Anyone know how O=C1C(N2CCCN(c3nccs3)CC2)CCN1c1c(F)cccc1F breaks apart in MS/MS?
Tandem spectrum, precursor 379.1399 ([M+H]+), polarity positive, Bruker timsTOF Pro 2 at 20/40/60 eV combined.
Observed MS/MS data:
LARGE, above 30% of base peak: 379.1404 [C18H21F2N4OS+]
MEDIUM, 5-30%: 113.0173 [C4H5N2S+] 127.0331 141.0486 [C6H9N2S+] 142.0472 [C7H6F2N+] 167.0640 [C8H11N2S+] 210.1061 [C10H16N3S+] 222.1062 [C11H16N3S+] 251.0994 [C13H13F2N2O+] 253.1146 [C13H15F2N2O+]
SMALL, below 5%: 82.0653 [C5H8N+] 84.0808 [C5H10N+] 86.0057 [C3H4NS+] 86.0966 [C5H12N+] 111.0016 [C4H3N2S+] 129.0481 [C5H9N2S+] 139.0330 [C6H7N2S+] 140.0316 [C7H4F2N+] 156.0622 [C8H8F2N+] 225.1201 [C12H15F2N2+]
